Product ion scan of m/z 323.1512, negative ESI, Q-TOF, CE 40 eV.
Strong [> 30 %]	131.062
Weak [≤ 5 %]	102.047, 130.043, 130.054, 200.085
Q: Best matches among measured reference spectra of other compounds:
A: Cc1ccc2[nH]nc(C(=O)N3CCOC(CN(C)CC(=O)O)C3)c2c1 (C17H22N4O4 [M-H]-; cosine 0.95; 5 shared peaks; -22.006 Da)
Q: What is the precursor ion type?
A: [M-H]-
Q: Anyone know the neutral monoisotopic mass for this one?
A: 324.1586
Q: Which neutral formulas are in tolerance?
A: C18H20N4O2 (-0.5 ppm), C15H29FO2S2 (-2.5 ppm), C13H20F4N4O (+3.6 ppm); 32 CHNOPSFCl formulas within 10 ppm
Q: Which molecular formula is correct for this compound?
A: C18H20N4O2
Q: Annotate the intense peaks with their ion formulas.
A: 131.062 C8H7N2-; 130.054 C8H6N2-; 130.043 C7H4N3-
Q: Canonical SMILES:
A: n1[nH]c2ccc(C)cc2c1C(=O)N1CCOCC1c1cccn1C
